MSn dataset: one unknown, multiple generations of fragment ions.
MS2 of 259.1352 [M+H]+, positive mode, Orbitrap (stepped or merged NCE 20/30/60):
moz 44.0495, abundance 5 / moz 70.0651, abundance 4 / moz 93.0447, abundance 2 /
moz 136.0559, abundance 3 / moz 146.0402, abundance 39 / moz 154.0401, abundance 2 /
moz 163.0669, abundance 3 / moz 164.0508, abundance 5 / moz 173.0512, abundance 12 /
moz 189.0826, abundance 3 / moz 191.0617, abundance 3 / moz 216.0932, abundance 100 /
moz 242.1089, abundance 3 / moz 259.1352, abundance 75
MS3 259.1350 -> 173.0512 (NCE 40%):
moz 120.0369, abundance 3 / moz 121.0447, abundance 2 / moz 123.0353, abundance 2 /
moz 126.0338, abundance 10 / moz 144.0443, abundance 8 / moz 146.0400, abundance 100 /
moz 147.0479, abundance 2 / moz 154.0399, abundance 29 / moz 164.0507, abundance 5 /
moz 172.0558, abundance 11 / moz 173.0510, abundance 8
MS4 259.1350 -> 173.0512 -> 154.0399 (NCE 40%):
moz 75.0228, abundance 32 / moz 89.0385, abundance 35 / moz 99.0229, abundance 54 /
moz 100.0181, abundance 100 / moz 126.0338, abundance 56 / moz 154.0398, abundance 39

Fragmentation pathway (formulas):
C14H16FN4+ -(C4H10N2)-> C10H6FN2+
formula	C14H15FN4
smiles	Fc1ccc(-c2cncc(N3CCNCC3)n2)cc1
